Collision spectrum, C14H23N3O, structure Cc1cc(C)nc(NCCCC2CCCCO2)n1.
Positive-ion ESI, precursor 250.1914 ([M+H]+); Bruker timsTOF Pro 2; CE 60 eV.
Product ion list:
mz,intensity
65.039,25
66.034,73
67.030,169
67.055,63
71.050,30
77.039,72
79.055,106
80.050,129
81.070,43
82.066,70
92.050,63
93.045,27
94.066,132
95.062,44
107.061,999
109.076,107
119.060,51
124.087,174
136.087,496
148.087,78
CCS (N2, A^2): 157.0
